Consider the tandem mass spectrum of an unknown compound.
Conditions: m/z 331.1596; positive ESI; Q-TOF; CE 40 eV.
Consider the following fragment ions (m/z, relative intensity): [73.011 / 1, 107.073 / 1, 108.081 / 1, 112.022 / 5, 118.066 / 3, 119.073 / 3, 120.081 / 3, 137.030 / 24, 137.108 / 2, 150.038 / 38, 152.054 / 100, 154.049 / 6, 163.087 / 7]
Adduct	[M+H]+
Formula	C17H22N4OS
Smiles	Cc1ccc(CCNC(=O)NC(c2ncc(C)s2)C2CC2)cn1
Name	3-[cyclopropyl(5-methyl-1,3-thiazol-2-yl)methyl]-1-[2-(6-methylpyridin-3-yl)ethyl]urea
